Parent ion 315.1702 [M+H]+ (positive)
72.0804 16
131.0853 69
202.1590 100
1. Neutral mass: 314.1630
2. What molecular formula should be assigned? C18H22N2O3
3. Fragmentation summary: 202.1590 C14H20N+, 131.0853 C10H11+, 72.0804 C4H10N+
4. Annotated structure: CCCN(Cc1nc(C(=O)O)co1)C1CCc2ccccc2C1
5. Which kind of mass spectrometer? Orbitrap ID-X
6. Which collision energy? NCE 30
